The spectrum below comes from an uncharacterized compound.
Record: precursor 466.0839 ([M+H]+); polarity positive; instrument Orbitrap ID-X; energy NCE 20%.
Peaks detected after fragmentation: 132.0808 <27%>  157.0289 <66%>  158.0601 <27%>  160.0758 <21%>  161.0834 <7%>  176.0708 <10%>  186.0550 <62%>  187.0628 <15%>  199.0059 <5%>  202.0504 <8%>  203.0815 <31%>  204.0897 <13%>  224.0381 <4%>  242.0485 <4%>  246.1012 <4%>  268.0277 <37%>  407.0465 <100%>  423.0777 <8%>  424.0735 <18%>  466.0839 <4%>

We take [M+H]+, so the intact neutral weighs 466.0839 - 1.0073 = 465.0766 Da.
Mass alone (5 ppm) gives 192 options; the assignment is C20H20ClN3O6S, error +1.1 ppm, RDBE 12.
Taking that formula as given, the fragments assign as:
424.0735 C18H19ClN3O5S+, loss of ketene (C2H2O)
407.0465 C18H16ClN2O5S+, loss of C2H5NO
224.0381 C10H10NO3S+, loss of C10H11ClN2O3
203.0815 C11H11N2O2+, loss of C9H10ClNO4S
186.0550 C11H8NO2+, loss of C9H13ClN2O4S
160.0758 C10H10NO+, loss of C10H11ClN2O5S
158.0601 C10H8NO+, loss of C10H13ClN2O5S
Interpreted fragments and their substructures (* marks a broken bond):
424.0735 *Nc1onc(C)c1-c1ccc(OC)c(S(=O)(=O)Nc2cc(Cl)ccc2OC)c1
407.0465 *c1onc(C)c1-c1ccc(OC)c(S(=O)(=O)Nc2cc(Cl)ccc2OC)c1
203.0815 *Nc1onc(C)c1-c1ccc(OC)c(*)c1
186.0550 *c1cc(-c2c(C)noc2*)ccc1OC
Answer: N-(4-{3-[(5-CHLORO-2-METHOXYPHENYL)SULFAMOYL]-4-METHOXYPHENYL}-3-METHYL-1,2-OXAZOL-5-YL)ACETAMIDE; C20H20ClN3O6S; COc1ccc(Cl)cc1NS(=O)(=O)c1cc(-c2c(C)noc2NC(C)=O)ccc1OC
